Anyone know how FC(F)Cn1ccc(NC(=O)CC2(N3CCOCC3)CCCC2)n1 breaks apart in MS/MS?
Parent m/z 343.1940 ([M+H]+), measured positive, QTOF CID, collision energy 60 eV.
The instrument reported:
154.1233:999 148.0687:155 174.0483:111 88.0757:108 154.0416:102 110.0967:72 81.0696:61 128.0623:60 67.0542:33 79.0543:30 109.0650:29 126.0914:27 70.0653:26 134.0348:23 81.0446:23 172.0690:22 111.0359:20
